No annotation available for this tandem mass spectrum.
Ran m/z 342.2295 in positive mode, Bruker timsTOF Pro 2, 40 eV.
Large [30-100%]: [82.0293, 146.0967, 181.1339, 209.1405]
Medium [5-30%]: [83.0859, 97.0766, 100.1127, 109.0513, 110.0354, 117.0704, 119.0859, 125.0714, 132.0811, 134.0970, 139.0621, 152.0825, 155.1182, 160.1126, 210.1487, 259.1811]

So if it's [M+H]+, the molecule itself is 342.2295 - 1.0073 = 341.2222 Da.
Within 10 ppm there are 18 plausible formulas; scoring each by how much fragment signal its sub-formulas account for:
C16H28FN5O2 -1.4 ppm, 98%
C19H27N5O +1.9 ppm, 100%
C16H31N5OS -7.9 ppm, 98%
Given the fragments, C19H27N5O is the most plausible formula (+1.9 ppm; RDBE 9).
How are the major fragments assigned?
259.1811 C16H23N2O+, loss of C3H5N3
209.1405 C10H17N4O+, loss of C9H11N
181.1339 C10H17N2O+, loss of C9H11N3
160.1126 C11H14N+, loss of C8H14N4O
146.0967 C10H12N+, loss of C9H16N4O
139.0621 C5H7N4O+, loss of C14H21N
119.0859 C9H11+, loss of C10H17N5O
110.0354 C4H4N3O+, loss of C15H24N2
100.1127 C6H14N+, loss of C13H14N4O
Matched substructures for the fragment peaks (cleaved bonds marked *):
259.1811 *C(=O)NC(CN1CCc2ccccc2C1)C(C)(C)C
209.1405 *CC(NC(=O)c1cn(C)nn1)C(C)(C)C
160.1126 *C(*)CN1CCc2ccccc2C1
146.0967 *CN1CCc2ccccc2C1
Confirmed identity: N-[3,3-dimethyl-1-(1,2,3,4-tetrahydroisoquinolin-2-yl)butan-2-yl]-1-methyl-1H-1,2,3-triazole-4-carboxamide, C19H27N5O, CC(C)(C)C(CN1CCc2ccccc2C1)NC(=O)c1cn(C)nn1
